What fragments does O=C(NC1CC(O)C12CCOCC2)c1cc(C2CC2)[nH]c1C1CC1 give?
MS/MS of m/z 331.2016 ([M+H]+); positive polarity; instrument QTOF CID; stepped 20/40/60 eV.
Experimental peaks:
91.055 | 34 = C7H7+
105.060 | 63
117.058 | 73 = C8H7N+
118.065 | 51 = C8H8N+
128.062 | 33 = C10H8+
129.070 | 46 = C10H9+
130.066 | 80 = C9H8N+
131.073 | 135 = C9H9N+
144.081 | 38 = C10H10N+
146.097 | 439 = C10H12N+
174.092 | 999 = C11H12NO+
331.202 | 26 = C19H27N2O3+
CCS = 184.3
